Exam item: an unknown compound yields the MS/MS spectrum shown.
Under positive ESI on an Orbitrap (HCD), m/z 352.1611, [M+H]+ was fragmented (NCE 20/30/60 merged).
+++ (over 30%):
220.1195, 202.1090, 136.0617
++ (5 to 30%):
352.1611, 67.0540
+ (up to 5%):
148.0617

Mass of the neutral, [M+H]+ basis: 352.1611 - 1.0073 = 351.1538 Da
Elemental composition C15H21N5O5 (-1.3 ppm, RDBE 8), picked from 24 formulas within 5 ppm.
Going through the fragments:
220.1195 C10H14N5O+, loss of an anhydropentose (C5H8O4)
202.1090 C10H12N5+, loss of C5H10O5
136.0617 C5H6N5+, loss of C10H16O5; protonated adenine
67.0540 C5H7+, loss of C10H15N5O5
Fragments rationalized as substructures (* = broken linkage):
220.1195 *n1cnc2c(NC3CCCC3O)ncnc21
202.1090 *C1CCCC1Nc1ncnc2c1ncn2*
136.0617 *Nc1ncnc2c1ncn2*
67.0540 *C1CCCC1*
Based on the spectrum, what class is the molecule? Nucleosides, nucleotides, and analogues / Purine nucleosides
Matched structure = N-2-Hydroxycyclopentyladenosine, C15H21N5O5, OCC1OC(n2cnc3c(NC4CCCC4O)ncnc32)C(O)C1O
